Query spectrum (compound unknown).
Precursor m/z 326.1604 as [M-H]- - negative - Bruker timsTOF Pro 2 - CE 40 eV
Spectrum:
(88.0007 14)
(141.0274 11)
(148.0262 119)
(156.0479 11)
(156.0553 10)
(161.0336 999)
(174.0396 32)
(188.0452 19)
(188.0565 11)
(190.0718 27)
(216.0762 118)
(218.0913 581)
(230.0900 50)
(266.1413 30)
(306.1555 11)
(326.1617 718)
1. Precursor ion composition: C15H19F3N5-
2. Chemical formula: C15H20F3N5
3. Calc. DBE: 7
4. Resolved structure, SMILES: CCn1cc(CN2CCCC(c3ncc(C(F)(F)F)[nH]3)C2)cn1
5. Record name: 1-[(1-ethyl-1H-pyrazol-4-yl)methyl]-3-[5-(trifluoromethyl)-1H-imidazol-2-yl]piperidine
